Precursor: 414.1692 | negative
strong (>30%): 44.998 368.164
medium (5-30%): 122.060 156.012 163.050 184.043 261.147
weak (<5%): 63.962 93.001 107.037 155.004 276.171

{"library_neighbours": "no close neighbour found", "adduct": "[M+HCOO]-", "formula": "C17H27N3O4S", "fragments": "368.164 C17H26N3O4S-, 276.171 C15H22N3O2-, 184.043 C8H10NO2S-, 163.050 C8H7N2O2-, 156.012 C6H6NO2S-, 155.004 C6H5NO2S-, 122.060 C7H8NO-, 93.001 C2H5O2S-", "class": "Benzenoids > Benzene and substituted derivatives > Benzoic acids and derivatives", "smiles": "CCN1CCCC1CNC(=O)c1cc(S(=O)(=O)CC)c(N)cc1OC", "name": "amisulpride", "instrument": "Orbitrap ID-X", "collision_energy": "merged NCE 15/20/60"}
